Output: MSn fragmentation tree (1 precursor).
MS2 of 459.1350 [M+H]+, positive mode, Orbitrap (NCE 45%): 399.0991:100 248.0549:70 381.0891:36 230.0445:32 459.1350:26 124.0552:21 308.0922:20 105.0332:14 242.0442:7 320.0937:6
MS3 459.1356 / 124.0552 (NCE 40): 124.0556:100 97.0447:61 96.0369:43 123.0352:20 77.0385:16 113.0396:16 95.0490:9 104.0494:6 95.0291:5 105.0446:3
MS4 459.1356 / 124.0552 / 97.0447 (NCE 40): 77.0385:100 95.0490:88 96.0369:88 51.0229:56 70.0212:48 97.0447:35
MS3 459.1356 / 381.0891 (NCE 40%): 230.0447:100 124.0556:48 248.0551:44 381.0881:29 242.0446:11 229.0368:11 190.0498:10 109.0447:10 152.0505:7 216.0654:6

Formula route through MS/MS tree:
C26H20FN2O5+, minus C19H13NO5 gives C7H7FN+, minus CHN gives C6H6F+
C26H20FN2O5+, minus C6H6 gives C20H14FN2O5+
Molecular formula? C26H19FN2O5. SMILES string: c1(C(=O)c2cn(CC(=O)Nc3ccc(F)cc3)c3cc4c(cc3c2=O)OCCO4)ccccc1.
